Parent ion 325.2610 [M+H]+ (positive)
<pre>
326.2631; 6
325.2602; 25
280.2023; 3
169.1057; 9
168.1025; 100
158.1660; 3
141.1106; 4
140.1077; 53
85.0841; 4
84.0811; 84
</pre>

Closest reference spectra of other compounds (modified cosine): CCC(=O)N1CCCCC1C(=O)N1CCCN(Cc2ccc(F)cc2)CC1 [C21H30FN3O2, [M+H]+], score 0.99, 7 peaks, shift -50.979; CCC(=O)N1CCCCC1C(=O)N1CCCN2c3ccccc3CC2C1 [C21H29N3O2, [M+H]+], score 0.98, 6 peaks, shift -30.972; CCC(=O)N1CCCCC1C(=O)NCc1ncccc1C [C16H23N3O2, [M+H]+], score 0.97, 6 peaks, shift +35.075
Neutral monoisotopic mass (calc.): 324.2525
Candidate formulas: C10H32N10S (+1.6 ppm), C17H32N4O2 (+3.7 ppm), C12H33ClN8 (+6.3 ppm), C22H32N2 (-8.7 ppm); 7 CHNOPSFCl formulas within 10 ppm
Which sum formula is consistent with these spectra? C17H32N4O2
Fragmentation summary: 168.1025 C9H14NO2+; 158.1660 C8H20N3+; 140.1077 C8H14NO+; 84.0811 C5H10N+
Compound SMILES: CCC(=O)N1CCCCC1C(=O)N1CCN(CCN(C)C)CC1
Which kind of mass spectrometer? Bruker timsTOF Pro 2
Collision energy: stepped 20/40/60 eV
Collision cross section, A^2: 172.3
